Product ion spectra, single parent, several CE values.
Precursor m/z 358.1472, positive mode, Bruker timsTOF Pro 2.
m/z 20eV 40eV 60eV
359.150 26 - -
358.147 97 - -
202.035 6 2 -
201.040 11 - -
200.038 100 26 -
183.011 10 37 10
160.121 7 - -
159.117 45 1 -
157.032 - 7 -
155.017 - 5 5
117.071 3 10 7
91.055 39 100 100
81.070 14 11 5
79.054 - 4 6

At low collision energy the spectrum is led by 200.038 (C8H10NO3S+); at high energy, 91.055 (C7H7+) takes over.
ADDUCT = [M+H]+
FORMULA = C20H23NO3S
SMILES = CS(=O)(=O)c1cccc(C(=O)NCC2(c3ccccc3)CCCC2)c1
